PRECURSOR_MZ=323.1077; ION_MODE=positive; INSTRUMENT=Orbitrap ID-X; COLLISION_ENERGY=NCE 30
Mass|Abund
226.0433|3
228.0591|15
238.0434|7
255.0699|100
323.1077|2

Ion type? [M+H]+. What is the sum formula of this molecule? C16H14N6S. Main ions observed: 255.0699 C13H11N4S+, 238.0434 C13H8N3S+. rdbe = 13. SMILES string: c1cnc2ncnc(NCC(c3ccsc3)n3cccn3)c2c1.
